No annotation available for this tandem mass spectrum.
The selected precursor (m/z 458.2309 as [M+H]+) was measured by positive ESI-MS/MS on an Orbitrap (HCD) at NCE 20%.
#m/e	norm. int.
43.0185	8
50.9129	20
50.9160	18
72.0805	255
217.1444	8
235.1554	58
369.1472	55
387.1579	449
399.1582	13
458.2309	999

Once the [M+H]+ adduct is accounted for, M = 458.2309 - 1.0073 = 457.2236 Da.
Taking C24H32ClN5O2 from the 61 candidates at 5 ppm (-1.8 ppm error, RDBE 11).
Fragment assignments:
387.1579 C20H24ClN4O2+, loss of C4H9N
369.1472 C20H22ClN4O+, loss of C4H11NO
235.1554 C12H19N4O+, loss of C12H14ClNO
72.0805 C4H10N+, loss of C20H23ClN4O2
Cleaved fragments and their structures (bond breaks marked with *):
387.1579 *C(C(=O)N1CCN(c2ncnc3c2C(C)CC3O)CC1)c1ccc(Cl)cc1
369.1472 *C1CC(C)c2c1ncnc2N1CCN(C(=O)C(*)c2ccc(Cl)cc2)CC1
235.1554 *N1CCN(c2ncnc3c2C(C)CC3O)CC1
72.0805 *CNC(C)C
Confirmed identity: Ipatasertib, C24H32ClN5O2, CC(C)NCC(C(=O)N1CCN(c2ncnc3c2C(C)CC3O)CC1)c1ccc(Cl)cc1
Stereochemistry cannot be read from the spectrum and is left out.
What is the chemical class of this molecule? Organoheterocyclic compounds > Diazinanes > Piperazines
